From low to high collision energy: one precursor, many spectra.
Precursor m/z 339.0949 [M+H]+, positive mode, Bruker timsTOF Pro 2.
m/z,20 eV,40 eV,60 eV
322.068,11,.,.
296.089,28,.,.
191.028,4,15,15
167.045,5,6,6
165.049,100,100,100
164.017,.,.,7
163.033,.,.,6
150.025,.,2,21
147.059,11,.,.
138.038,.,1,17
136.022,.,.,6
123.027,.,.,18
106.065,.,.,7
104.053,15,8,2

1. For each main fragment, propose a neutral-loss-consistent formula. 322.068 C14H16N3O2S2+; 296.089 C13H18N3OS2+; 191.028 C9H7N2OS+; 165.049 C8H9N2S+; 150.025 C7H6N2S+; 147.059 C5H11N2OS+; 104.053 C4H10NS+
2. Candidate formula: C14H18N4O2S2
3. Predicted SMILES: CSCCC(NC(N)=O)C(=O)Nc1nc2c(C)cccc2s1
